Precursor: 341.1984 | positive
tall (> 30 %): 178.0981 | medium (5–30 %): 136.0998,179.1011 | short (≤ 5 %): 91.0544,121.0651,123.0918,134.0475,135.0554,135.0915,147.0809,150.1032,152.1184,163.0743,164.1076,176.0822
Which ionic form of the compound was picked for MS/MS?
[M+H]+
Assigned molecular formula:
C19H24N4O2
Precursor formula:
C19H25N4O2+
Best-matching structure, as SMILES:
n1ccc(CNC(=O)NC2CC2c2ccccc2OC)cc1N(C)C
Which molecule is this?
1-{[2-(dimethylamino)pyridin-4-yl]methyl}-3-[2-(2-methoxyphenyl)cyclopropyl]urea
Instrument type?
Bruker timsTOF Pro 2
Collision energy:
40 eV
CCS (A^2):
188.3
